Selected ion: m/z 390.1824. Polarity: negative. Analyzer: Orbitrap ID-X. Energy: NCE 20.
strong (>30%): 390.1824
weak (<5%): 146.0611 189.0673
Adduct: [M-H]-
Neutral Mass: 391.1896
Formula: C23H25N3O3
Rdbe: 13
Smiles: Cc1ccc(C(=O)N2CCC(NC(=O)Cc3ccc4c(c3)NC(=O)C4)CC2)cc1
